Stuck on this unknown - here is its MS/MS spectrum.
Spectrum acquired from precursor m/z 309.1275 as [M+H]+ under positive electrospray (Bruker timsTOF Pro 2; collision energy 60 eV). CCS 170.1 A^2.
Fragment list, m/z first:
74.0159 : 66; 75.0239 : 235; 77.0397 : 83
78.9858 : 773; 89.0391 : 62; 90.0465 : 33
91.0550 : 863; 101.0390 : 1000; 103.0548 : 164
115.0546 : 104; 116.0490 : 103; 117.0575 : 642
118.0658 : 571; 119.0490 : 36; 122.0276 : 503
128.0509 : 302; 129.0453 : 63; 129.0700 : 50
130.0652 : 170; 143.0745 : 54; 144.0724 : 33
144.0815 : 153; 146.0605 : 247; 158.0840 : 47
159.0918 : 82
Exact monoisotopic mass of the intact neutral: 308.1195
What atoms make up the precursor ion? C15H21N2O3S+
Which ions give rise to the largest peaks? 122.0276 C3H8NO2S+, 118.0658 C8H8N+, 117.0575 C8H7N+, 101.0390 C8H5+, 78.9858 CH3O2S+
State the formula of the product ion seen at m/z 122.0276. C3H8NO2S+
What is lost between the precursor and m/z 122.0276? C12H13NO
What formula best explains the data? C15H20N2O3S
How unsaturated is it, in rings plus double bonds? 7
Functional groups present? amide, sulfonamide, benzene ring, alkyne
Translate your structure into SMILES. C#Cc1cccc(N(C(=O)CN(C)S(C)(=O)=O)C(C)C)c1
